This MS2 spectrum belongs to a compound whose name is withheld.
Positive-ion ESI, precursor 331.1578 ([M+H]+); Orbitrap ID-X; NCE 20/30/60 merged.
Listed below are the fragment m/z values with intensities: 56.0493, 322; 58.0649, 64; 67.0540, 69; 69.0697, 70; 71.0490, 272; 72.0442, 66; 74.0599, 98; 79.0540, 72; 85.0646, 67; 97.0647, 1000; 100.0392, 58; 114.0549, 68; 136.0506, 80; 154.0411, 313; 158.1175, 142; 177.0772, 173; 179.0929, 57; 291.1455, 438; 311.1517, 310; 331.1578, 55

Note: [M+H]+ assumed; M = 331.1578 - 1.0073 = 330.1505 Da.
Against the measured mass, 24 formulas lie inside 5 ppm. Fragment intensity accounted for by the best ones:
C14H20F2N4O3 +0.5 ppm, 88%
C18H23N2O2P +2.5 ppm, 72%
C17H22N4OS -2.8 ppm, 73%
C17H19FN4O2 +4.0 ppm, 80%
Going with C14H20F2N4O3 here - most fragments fit it, +0.5 ppm off, RDBE 6.
Top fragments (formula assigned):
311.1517 C14H20FN4O3+, loss of hydrogen fluoride (FH)
291.1455 C14H19N4O3+, loss of F2H2
177.0772 C8H9N4O+, loss of C6H12F2O2
158.1175 C8H16NO2+, loss of C6H5F2N3O
154.0411 C6H5FN3O+, loss of C8H16FNO2
97.0647 C6H9O+, loss of C8H12F2N4O2
74.0599 C3H8NO+, loss of C11H13F2N3O2
71.0490 C4H7O+, loss of C10H14F2N4O2
56.0493 C3H6N+, loss of C11H15F2N3O3
Annotated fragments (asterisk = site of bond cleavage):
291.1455 *C(*)c1c(NC(=O)N2CCOC(C3CCCO3)C2)cnn1C
158.1175 *N1CCOC(C2CCCO2)C1
97.0647 *CC(*)C1CCCO1
71.0490 *C1CCCO1
Verdict: Cn1ncc(NC(=O)N2CCOC(C3CCCO3)C2)c1C(F)F (formula C14H20F2N4O3).
